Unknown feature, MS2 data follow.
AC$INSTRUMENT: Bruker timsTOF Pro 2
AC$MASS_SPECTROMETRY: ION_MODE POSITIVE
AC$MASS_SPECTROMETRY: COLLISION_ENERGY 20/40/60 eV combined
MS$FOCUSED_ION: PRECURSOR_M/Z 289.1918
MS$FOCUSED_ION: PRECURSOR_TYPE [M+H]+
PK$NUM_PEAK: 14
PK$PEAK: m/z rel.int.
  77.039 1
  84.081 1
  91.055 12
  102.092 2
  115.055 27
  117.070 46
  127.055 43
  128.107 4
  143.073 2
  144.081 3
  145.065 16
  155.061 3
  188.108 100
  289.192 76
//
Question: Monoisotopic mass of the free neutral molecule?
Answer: 288.1838
Question: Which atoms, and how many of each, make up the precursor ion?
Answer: C17H25N2O2+
Question: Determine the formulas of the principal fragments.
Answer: 188.108 C12H14NO+, 145.065 C10H9O+, 127.055 C10H7+, 117.070 C9H9+, 115.055 C9H7+
Question: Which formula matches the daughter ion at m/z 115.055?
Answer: C9H7+
Question: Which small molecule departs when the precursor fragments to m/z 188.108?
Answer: C5H11NO
Question: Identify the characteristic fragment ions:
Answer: 91.055 = benzyl/tropylium
Question: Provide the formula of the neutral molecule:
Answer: C17H24N2O2
Question: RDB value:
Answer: 7
Question: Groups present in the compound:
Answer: amide, alcohol, tertiary amine, benzene ring, piperidine
Question: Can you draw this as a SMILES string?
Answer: O=C(NCCN1CCC(O)CC1)C1CC1c1ccccc1
